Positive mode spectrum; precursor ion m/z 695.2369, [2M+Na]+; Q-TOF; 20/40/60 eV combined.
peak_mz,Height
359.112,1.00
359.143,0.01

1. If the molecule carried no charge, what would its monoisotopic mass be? 336.1222
2. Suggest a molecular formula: C18H16N4O3
